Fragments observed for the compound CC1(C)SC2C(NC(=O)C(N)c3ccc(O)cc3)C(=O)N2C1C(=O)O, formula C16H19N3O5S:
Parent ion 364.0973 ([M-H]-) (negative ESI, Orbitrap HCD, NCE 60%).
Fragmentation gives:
mass,Rel. Int.,ion
41.998,46.3,CNO-
72.999,11.1,C2H3NS-
74.007,19.5,C2H4NS-
80.050,5.8,C5H6N-
83.025,25.5,C3H3N2O-
83.991,4.8,C3H2NS-
86.007,5.5,
93.034,100.0,C6H5O-
99.986,6.8,C3H2NOS-
114.038,11.1,C5H8NS-
118.029,7.4,C7H4NO-
119.050,6.2,C8H7O-
120.045,16.1,C7H6NO-
123.045,57.5,
129.012,20.2,C4H5N2OS-
132.021,23.9,
133.029,40.7,C8H5O2-
149.023,16.6,C6H3N3O2-
172.040,9.1,C10H6NO2-
